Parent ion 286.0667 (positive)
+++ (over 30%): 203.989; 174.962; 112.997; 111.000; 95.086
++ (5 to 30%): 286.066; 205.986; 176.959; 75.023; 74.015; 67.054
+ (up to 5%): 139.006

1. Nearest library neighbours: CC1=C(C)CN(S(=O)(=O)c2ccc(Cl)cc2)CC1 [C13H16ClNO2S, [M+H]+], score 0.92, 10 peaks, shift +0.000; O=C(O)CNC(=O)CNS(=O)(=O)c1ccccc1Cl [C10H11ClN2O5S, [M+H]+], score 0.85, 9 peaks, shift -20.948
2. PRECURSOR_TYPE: [M+H-H2O]+
3. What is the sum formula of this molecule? C13H18ClNO3S
4. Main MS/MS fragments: 203.989 C7H7ClNO2S+; 174.962 C6H4ClO2S+; 111.000 C6H4Cl+; 95.086 C7H11+; 75.023 C6H3+; 74.015 C6H2+; 67.054 C5H7+
5. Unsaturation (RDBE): 5
6. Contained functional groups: alcohol; sulfonamide; benzene ring; aryl chloride
7. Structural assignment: O=S(=O)(NCC(O)C1CCCC1)c1cccc(Cl)c1
8. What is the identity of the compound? 3-chloro-N-(2-cyclopentyl-2-hydroxyethyl)benzene-1-sulfonamide
9. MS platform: Bruker timsTOF Pro 2
10. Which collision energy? 20/40/60 eV combined
11. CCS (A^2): 165.7
